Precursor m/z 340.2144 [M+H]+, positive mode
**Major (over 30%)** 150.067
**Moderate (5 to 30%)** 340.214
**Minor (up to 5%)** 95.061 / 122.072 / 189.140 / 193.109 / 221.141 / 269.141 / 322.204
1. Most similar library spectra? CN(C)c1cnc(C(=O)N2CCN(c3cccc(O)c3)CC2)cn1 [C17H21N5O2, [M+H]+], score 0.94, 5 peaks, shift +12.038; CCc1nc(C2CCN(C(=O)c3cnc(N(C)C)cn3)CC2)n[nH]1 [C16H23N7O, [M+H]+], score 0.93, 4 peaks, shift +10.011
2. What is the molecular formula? C19H25N5O
3. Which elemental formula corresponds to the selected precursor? C19H26N5O+
4. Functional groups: amide; aniline nitrogen; benzene ring; piperazine
5. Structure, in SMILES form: c1ccccc1N1CCN(C(=O)c2cnc(N(C)C)cn2)C(CC)C1
6. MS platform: Bruker timsTOF Pro 2
7. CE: 20 eV
8. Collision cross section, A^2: 185.3
